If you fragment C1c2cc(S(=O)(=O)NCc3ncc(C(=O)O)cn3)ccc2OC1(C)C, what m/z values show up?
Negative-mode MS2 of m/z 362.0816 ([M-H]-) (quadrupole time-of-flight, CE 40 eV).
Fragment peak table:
210.029	2
162.068	7
147.082	100	C10H11O-
146.073	13
CCS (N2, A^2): 187.4
